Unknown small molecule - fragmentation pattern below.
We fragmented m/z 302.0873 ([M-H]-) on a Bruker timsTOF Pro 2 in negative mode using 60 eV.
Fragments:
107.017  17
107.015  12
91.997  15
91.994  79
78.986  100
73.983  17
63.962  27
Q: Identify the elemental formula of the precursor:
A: C13H17FNO4S-
Q: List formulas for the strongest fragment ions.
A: 107.017 C3H7O2S-, 91.994 C2H4O2S-, 78.986 CH3O2S-, 73.983 C2H2OS-, 63.962 O2S-
Q: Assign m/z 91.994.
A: C2H4O2S-
Q: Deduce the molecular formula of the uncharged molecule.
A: C13H18FNO4S
Q: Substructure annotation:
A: amide, methoxy, benzene ring, aryl fluoride
Q: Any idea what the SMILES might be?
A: COc1ccc(F)cc1C(C)NC(=O)C(C)S(C)(=O)=O
